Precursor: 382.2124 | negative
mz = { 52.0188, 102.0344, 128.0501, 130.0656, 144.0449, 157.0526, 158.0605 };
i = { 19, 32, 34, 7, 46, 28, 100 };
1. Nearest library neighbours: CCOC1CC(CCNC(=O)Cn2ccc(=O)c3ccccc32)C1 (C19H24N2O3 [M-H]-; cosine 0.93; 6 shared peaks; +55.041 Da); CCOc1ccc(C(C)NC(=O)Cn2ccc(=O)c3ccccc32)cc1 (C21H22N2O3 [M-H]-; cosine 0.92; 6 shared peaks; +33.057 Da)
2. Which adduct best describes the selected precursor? [M-H]-
3. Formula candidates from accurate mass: C17H30ClN7O (-0.9 ppm), C22H29N3O3 (-3.2 ppm), C10H26F5N9O (+4.3 ppm), C14H30FN5O6 (+4.3 ppm); 23 CHNOPSFCl formulas within 5 ppm
4. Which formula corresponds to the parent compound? C22H29N3O3
5. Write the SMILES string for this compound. C1CCCC(CNC(=O)Cn2ccc(=O)c3ccccc32)(N2CCOCC2)C1
6. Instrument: Orbitrap ID-X
7. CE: NCE 60%
